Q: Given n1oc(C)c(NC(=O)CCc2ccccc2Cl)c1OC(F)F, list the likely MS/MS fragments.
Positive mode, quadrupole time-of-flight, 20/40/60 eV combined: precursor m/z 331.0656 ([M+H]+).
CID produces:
 Product m/z  rel_int (%)          ion
======================================
    139.0311        100.0
    103.0544         64.0        C8H7+
    311.0592         34.3 C14H13ClFN2O3+
    125.0156         31.7
     77.0384         18.4        C6H5+
    125.0347         16.2    C5H5N2O2+
    167.0259          9.2     C9H8ClO+
    145.0409          5.2   C5H6FN2O2+
    331.0658          4.4 C14H14ClF2N2O3+
     89.0386          3.2        C7H5+
